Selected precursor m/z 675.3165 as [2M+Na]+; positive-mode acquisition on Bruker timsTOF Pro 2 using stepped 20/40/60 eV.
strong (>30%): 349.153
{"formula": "C19H22N2O3", "fragments": "349.153 C19H22N2NaO3+"}
